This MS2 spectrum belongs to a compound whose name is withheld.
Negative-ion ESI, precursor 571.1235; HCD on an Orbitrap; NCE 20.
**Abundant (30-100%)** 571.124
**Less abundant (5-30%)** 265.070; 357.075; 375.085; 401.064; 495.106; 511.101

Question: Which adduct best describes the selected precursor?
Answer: [M-H]-
Question: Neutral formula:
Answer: C31H24O11
Question: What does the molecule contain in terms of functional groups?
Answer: ester; ketone; phenol; alcohol; methoxy; benzene ring
Question: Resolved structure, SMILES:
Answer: COC(=O)C12Oc3cc4c(c(O)c3C(O)=C1C(=O)CCC2O)C1C=CC2(C4)C(=O)c3cc(C)cc(O)c3C(O)=C2C1=O
Question: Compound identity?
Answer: Xanthoquinodin A1
